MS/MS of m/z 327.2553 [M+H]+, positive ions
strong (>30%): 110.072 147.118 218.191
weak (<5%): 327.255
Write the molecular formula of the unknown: C20H30N4
Precursor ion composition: C20H31N4+
Formula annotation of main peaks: 218.191 C15H24N+, 147.118 C11H15+, 110.072 C5H8N3+
What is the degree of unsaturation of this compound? 8
Structure, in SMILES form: CC(C)Cc1ccc(CNC(c2nnc3n2CCC3)C(C)C)cc1
MS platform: Bruker timsTOF Pro 2
Which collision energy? 20 eV
CCS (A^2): 180.0
